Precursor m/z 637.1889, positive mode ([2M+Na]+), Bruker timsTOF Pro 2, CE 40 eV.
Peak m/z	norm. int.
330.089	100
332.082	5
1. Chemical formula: C14H17N3O3S
